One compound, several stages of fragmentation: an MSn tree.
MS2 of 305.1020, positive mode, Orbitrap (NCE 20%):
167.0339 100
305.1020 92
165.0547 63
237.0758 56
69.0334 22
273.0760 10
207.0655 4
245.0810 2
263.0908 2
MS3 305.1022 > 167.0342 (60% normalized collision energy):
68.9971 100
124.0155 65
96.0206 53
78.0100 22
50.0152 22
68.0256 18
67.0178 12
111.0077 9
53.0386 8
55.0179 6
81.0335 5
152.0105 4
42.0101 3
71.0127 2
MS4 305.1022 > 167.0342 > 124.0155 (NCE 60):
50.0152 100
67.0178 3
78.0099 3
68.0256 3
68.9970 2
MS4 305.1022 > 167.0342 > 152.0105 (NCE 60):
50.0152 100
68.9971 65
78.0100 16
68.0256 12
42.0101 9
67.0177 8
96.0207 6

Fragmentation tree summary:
C16H17O6+ -(C8H10O2)-> C8H7O4+ -(C2H3O)-> C6H4O3+
C16H17O6+ -(C8H10O2)-> C8H7O4+ -(CH3)-> C7H4O4+
Question: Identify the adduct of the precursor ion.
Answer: [M+H]+
Question: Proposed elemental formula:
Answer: C16H16O6
Question: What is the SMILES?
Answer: COC1=CC(=O)CC(C)C12Oc1cc(OC)cc(O)c1C2=O
